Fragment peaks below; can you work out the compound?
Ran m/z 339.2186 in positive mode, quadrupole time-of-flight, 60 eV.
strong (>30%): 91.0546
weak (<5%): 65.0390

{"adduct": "[M+H]+", "formula": "C20H26N4O", "smiles": "O=C(NCc1nccn1Cc1ccccc1)N(C1CCCC1)C1CC1"}
